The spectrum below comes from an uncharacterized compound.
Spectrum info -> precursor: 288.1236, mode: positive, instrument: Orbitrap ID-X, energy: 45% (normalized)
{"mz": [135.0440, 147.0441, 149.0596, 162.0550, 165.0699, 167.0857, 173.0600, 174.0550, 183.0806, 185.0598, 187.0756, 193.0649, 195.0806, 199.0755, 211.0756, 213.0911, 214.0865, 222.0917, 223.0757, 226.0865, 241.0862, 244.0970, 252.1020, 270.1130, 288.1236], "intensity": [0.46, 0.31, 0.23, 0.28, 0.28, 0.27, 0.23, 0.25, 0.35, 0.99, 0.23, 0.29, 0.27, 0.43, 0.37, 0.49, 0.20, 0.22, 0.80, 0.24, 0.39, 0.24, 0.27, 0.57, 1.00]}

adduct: [M+H]+
formula: C16H17NO4
name: Hippagine
smiles: OC1C=C2C3CN(Cc4cc5c(cc43)OCO5)C2CC1O
reported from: Pancratium maritimum, Pancratium canariense, Pancratium sickenbergeri, among others
